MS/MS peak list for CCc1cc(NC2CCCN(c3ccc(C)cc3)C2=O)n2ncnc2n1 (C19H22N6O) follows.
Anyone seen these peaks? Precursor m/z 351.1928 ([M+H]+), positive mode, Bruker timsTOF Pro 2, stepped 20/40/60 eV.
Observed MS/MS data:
91.055 4 C7H7+
118.065 5 C8H8N+
120.081 3 C8H10N+
123.067 3
149.081 3
158.097 3 C11H12N+
160.113 54 C11H14N+
164.093 4 C7H10N5+
188.108 4 C12H14NO+
216.125 5 C11H14N5+
351.195 100 C19H23N6O+
Collision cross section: 191.4
